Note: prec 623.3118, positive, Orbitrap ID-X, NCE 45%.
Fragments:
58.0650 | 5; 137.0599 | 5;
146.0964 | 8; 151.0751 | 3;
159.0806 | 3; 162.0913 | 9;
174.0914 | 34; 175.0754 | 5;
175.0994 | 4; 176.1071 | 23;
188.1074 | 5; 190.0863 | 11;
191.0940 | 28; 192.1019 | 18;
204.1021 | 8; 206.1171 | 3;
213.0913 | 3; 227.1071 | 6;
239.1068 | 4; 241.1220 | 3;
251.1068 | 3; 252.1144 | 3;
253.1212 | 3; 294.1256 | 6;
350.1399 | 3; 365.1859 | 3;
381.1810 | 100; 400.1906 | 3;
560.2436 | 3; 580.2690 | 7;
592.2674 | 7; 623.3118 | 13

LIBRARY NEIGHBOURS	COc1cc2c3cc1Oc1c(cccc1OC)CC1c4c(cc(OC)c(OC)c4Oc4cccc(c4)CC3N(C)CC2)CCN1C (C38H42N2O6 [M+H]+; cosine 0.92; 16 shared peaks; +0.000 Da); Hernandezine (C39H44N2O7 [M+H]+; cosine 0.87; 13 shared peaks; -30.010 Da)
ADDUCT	[M+H]+
FORMULA	C38H42N2O6
NAME	Pheanthine
SMILES	COc1ccc2cc1Oc1ccc(cc1)CC1c3cc(c(OC)cc3CCN1C)Oc1c(OC)c(OC)cc3c1C(C2)N(C)CC3
REPORTED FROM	Stephania cephalantha, Stephania tetrandra, Triclisia patens, Isopyrum thalictroides, among others
